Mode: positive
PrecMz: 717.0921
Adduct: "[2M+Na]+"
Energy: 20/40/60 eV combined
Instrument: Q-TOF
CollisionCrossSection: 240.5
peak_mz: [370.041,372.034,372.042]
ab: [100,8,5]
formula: C13H15ClFN3O3S
precursor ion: C26H30Cl2F2N6NaO6S2+
